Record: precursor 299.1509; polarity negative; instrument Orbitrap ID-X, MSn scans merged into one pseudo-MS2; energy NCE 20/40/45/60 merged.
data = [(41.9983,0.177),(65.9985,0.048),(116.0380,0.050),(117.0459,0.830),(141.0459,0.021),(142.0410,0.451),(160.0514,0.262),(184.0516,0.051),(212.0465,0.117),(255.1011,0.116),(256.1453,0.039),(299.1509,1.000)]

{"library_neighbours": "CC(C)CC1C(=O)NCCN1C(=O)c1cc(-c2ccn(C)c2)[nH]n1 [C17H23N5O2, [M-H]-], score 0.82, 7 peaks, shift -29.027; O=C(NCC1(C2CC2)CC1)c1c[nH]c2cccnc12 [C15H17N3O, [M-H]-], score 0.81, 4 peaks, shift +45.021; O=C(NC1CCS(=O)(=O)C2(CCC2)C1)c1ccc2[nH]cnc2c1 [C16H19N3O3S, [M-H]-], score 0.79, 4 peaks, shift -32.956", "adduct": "[M-H]-", "formula": "C16H20N4O2", "fragments": "255.1011 C14H13N3O2-; 212.0465 C11H6N3O2-; 184.0516 C10H6N3O-; 160.0514 C8H6N3O-; 142.0410 C8H4N3-; 117.0459 C7H5N2-; 116.0380 C7H4N2-; 41.9983 CNO-", "smiles": "CC(C)CC1C(=O)NCCN1C(=O)c1cc2cnccc2[nH]1"}
